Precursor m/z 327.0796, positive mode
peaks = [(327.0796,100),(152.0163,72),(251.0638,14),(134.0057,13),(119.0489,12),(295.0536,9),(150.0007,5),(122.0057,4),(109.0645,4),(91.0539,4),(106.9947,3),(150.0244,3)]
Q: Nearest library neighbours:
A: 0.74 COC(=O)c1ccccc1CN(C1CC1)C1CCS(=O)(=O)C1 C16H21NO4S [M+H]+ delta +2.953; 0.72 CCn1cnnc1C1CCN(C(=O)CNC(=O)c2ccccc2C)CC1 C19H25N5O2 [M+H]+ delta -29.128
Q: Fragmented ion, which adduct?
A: [M+H]+
Q: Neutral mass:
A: 326.0725
Q: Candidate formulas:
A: C17H14N2O3S (-0.6 ppm), C15H8F2N6O (-1.4 ppm), C13H17ClF2O5 (-2.9 ppm), C8H14F4N2O7 (-4.3 ppm); 44 CHNOPSFCl formulas within 5 ppm
Q: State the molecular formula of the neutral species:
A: C17H14N2O3S
Q: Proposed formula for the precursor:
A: C17H15N2O3S+
Q: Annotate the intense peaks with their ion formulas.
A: 251.0638 C15H11N2S+; 152.0163 C7H6NOS+; 134.0057 C7H4NS+
Q: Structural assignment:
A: COC(=O)c1sc2ncccc2c1NC(=O)c1cccc(C)c1
Q: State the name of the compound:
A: METHYL 3-(3-METHYLBENZAMIDO)THIENO[2,3-B]PYRIDINE-2-CARBOXYLATE
Q: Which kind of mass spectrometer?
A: Orbitrap ID-X
Q: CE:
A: merged NCE 20/45/60
